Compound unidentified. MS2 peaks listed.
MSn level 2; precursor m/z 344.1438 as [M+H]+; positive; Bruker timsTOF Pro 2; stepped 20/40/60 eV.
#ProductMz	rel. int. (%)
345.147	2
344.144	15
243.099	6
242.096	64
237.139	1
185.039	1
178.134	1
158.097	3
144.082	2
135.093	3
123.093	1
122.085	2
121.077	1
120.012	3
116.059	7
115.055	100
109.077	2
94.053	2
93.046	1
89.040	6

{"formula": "C18H21N3O2S", "groups": "tertiary amine, benzene ring, pyrazole, alkyne", "smiles": "CCn1cc(C2CS(=O)(=O)CCN2CC#Cc2ccccc2)cn1"}
